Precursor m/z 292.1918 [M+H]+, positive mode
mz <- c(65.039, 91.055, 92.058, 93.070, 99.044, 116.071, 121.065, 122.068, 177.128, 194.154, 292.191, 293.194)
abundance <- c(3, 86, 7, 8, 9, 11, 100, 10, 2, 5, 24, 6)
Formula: C17H25NO3
Fragments: 121.065 C8H9O+, 116.071 C5H10NO2+, 99.044 C5H7O2+, 93.070 C7H9+, 91.055 C7H7+
Diagnostic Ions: 91.055 = benzyl/tropylium
Smiles: c1(OC)ccccc1CC(NC(=O)C1CCOC1)C(C)C
Instrument: Bruker timsTOF Pro 2
Collision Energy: stepped 20/40/60 eV
Ccs: 165.4
